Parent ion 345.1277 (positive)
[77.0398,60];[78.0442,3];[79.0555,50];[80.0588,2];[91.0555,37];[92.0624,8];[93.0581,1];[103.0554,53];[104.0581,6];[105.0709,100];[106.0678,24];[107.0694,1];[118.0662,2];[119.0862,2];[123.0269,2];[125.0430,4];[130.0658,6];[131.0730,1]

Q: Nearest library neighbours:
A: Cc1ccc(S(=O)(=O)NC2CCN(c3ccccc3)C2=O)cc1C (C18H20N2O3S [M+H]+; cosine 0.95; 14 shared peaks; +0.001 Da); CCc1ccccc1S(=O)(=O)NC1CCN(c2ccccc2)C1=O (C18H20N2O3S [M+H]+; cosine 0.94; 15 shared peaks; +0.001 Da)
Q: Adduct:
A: [M+H]+
Q: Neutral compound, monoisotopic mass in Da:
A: 344.1195
Q: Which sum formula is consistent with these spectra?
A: C18H20N2O3S
Q: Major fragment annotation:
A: 105.0709 C8H9+, 103.0554 C8H7+, 91.0555 C7H7+, 79.0555 C6H7+, 77.0398 C6H5+
Q: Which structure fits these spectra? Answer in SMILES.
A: c1ccc(N2CCC(NS(=O)(=O)c3ccc(C)cc3C)C2=O)cc1
Q: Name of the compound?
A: 2,4-dimethyl-N-(2-oxo-1-phenylpyrrolidin-3-yl)benzene-1-sulfonamide
Q: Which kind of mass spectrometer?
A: Bruker timsTOF Pro 2
Q: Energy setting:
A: 60 eV
Q: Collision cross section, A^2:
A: 181.7
